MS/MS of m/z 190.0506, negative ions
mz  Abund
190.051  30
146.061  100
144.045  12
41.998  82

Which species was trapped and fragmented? [M-H]-
Molecule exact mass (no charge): 191.0582
Write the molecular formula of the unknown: C10H9NO3
Interpreted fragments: 146.061 C9H8NO-, 144.045 C9H6NO-, 41.998 CNO-
Diagnostic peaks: 41.998 = cyanate
In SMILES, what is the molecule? O=C(O)CC1NC(=O)c2ccccc21
Which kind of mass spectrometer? Orbitrap ID-X, MSn scans merged into one pseudo-MS2
Collision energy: merged NCE 20/30/40/60
